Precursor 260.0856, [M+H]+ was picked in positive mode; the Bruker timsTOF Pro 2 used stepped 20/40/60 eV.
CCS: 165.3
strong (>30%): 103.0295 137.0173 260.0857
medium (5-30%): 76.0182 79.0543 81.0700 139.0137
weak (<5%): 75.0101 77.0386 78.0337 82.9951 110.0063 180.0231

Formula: C13H13N3OS
Smiles: O=C(NC1CC2CC2C1)c1nc2cccnc2s1
